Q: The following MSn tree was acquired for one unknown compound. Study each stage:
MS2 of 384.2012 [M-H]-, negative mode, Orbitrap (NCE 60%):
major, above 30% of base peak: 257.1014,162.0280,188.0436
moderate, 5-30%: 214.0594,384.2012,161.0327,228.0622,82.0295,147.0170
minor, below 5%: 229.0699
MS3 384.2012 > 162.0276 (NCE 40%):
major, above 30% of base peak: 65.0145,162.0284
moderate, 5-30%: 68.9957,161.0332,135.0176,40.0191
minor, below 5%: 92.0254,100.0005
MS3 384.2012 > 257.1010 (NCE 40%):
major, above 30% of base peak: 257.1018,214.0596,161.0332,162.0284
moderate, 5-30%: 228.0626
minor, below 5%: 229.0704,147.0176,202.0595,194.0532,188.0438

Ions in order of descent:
C18H25F3N5O- -(C13H22N2O)-> C5H3F3N3-
C18H25F3N5O- -(C7H13NO)-> C11H12F3N4-
Formula:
C18H26F3N5O
SMILES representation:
O=C(CN1CCC(Nc2cc(C(F)(F)F)ncn2)CC1)N1CCCCCC1
